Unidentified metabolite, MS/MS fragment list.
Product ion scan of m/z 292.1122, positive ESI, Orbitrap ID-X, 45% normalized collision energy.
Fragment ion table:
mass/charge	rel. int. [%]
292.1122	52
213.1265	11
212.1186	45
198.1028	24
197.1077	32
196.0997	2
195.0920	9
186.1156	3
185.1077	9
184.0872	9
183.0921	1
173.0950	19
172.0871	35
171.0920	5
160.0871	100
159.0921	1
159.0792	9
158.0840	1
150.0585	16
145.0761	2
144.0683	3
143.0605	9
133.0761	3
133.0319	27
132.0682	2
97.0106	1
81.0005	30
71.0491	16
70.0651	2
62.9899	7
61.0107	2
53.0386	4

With [M+H]+ as the ion type, we get M = 292.1122 - 1.0073 = 291.1049.
Exam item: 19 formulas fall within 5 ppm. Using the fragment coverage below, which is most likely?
C12H11F2N7 +1.8 ppm, 74%
C9H12F3N7O -2.1 ppm, 86%
C14H17N3O2S +2.7 ppm, 100%
C11H15F6NO -3.0 ppm, 37%
With C14H17N3O2S, the peak at m/z 213.1265 becomes C13H15N3+; with C9H12F3N7O it stays unassigned.
Result: C14H17N3O2S explains the most MS/MS signal at +2.7 ppm, RDBE 8.
Explained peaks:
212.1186 C13H14N3+, loss of CH4O2S
198.1028 C12H12N3+, loss of C2H6O2S
197.1077 C13H13N2+, loss of CH5NO2S
172.0871 C10H10N3+, loss of C4H8O2S
160.0871 C9H10N3+, loss of C5H8O2S
133.0319 C5H9O2S+, loss of C9H9N3
81.0005 CH5O2S+, loss of C13H13N3
Assign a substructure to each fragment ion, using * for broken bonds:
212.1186 *C1(CNc2ncnc3ccc(C)cc23)CC1
198.1028 *c1ccc2ncnc(NCC3(*)CC3)c2c1
172.0871 *CNc1ncnc2ccc(C)cc12
160.0871 *Nc1ncnc2ccc(C)cc12
Note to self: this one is Cc1ccc2ncnc(NCC3(S(C)(=O)=O)CC3)c2c1, C14H17N3O2S.
